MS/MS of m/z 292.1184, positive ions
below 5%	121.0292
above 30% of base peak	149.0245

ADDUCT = [M+H]+
CANDIDATE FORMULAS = C15H17NO5 (+1.5 ppm), C10H17F4NO4 (+6.0 ppm), C13H16F3NO3 (+9.9 ppm); 26 CHNOPSFCl formulas within 10 ppm
FORMULA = C15H17NO5
SMILES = O=C(O)CC1CCCCN1C(=O)c1cccc2c1OCO2
INSTRUMENT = Bruker timsTOF Pro 2
COLLISION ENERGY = 40 eV
CCS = 161.4
